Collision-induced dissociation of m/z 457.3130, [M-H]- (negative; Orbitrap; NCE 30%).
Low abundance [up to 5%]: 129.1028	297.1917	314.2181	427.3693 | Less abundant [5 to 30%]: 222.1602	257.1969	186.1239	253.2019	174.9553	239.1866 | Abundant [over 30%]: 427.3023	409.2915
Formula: C21H42N6O5
Fragments: 427.3023 C20H39N6O4-, 409.2915 C20H37N6O3-, 257.1969 C12H25N4O2-, 253.2019 C13H25N4O-, 239.1866 C12H23N4O-, 222.1602 C12H20N3O-, 186.1239 C8H16N3O2-, 129.1028 C6H13N2O-
Smiles: CC(C)CC(N)C(=O)NC(CO)C(=O)NC(CCCCN)C(=O)NC(CC(C)C)C(N)=O
Name: LSKL, Inhibitor of Thrombospondin (TSP-1)
